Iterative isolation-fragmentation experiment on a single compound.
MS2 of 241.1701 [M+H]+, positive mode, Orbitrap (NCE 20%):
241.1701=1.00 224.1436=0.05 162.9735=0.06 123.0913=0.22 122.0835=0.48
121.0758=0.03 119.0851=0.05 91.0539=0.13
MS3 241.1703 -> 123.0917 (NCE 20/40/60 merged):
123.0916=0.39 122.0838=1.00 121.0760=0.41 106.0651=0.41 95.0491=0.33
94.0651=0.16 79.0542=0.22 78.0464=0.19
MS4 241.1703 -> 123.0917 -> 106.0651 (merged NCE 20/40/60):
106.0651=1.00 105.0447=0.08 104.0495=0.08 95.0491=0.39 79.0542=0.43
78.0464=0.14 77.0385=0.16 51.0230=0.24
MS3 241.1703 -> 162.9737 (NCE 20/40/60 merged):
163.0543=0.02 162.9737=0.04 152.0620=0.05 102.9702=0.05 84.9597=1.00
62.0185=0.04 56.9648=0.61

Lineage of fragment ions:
C16H21N2+ -(C9H10)-> C7H11N2+ -(H3N)-> C7H8N+
{"formula": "C16H20N2", "smiles": "Cc1ccc(NCCCc2ccccc2)c(N)c1", "name": "JSH-23"}
